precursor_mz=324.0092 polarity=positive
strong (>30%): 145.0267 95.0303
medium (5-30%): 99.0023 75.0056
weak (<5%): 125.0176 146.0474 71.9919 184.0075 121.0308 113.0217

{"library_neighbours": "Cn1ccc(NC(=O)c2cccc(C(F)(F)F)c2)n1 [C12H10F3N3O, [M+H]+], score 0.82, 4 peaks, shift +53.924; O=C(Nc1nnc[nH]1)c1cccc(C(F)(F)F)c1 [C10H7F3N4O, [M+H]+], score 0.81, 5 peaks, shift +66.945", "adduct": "[M+H]+", "neutral_mass": "323.0010", "candidate_formulas": "C10H8F3N3O2S2 (+2.8 ppm), C9H10ClF4NO3S (+4.1 ppm), C15H11ClFNS2 (+4.3 ppm); 82 CHNOPSFCl formulas within 10 ppm", "formula": "C10H8F3N3O2S2", "fragments": "145.0267 C7H4F3+", "smiles": "c1(NS(=O)(=O)c2ccccc2C(F)(F)F)nnc(C)s1", "instrument": "Bruker timsTOF Pro 2", "collision_energy": "60 eV", "ccs": "224.9"}
